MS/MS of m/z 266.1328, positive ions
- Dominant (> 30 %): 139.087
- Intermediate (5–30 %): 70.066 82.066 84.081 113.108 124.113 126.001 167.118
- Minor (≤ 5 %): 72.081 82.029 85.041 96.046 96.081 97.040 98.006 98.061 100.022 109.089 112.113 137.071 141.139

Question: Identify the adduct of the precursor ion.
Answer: [M+H]+
Question: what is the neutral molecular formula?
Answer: C13H19N3OS
Question: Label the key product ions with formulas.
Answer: 167.118 C9H15N2O+, 139.087 C7H11N2O+, 126.001 C5H4NOS+, 124.113 C8H14N+, 113.108 C6H13N2+
Question: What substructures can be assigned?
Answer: tertiary amine, urea, pyrrolidine, thiophene
Question: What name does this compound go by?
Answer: N-(thiophen-3-yl)-[1,3'-bipyrrolidine]-1'-carboxamide
Question: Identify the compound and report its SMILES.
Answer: O=C(Nc1ccsc1)N1CCC(N2CCCC2)C1
Question: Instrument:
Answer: Bruker timsTOF Pro 2
Question: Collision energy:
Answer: 40 eV
Question: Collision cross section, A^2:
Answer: 161.9
